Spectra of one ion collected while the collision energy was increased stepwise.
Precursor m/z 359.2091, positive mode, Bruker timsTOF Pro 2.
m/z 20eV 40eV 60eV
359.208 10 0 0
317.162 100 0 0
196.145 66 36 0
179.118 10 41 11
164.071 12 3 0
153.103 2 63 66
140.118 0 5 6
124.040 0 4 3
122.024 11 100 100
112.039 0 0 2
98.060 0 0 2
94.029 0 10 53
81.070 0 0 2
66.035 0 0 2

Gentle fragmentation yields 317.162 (C16H21N4O3+) as the main ion, while stronger fragmentation makes 122.024 (C6H4NO2+) the main ion.
ADDUCT	[M+H]+
FORMULA	C19H26N4O3
SMILES	CCc1nnc(C2CCCN(C(=O)c3cccnc3OC(C)C)C2C)o1
NAME	3-[(2S,3S)-3-(5-ethyl-1,3,4-oxadiazol-2-yl)-2-methylpiperidine-1-carbonyl]-2-(propan-2-yloxy)pyridine
